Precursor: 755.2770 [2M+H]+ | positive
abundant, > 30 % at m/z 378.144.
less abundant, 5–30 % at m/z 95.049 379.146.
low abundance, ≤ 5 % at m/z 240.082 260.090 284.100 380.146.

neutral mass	377.1351
formula	C19H18F3N3O2
fragments	95.049 C6H7O+
groups	amide; benzene ring; pyrrolidine; trifluoromethyl; alkyne
smiles	CC(C)C#CC(=O)N1CCC(c2nc(-c3ccccc3)no2)(C(F)(F)F)C1
instrument	Bruker timsTOF Pro 2
collision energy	40 eV
ccs	265.9
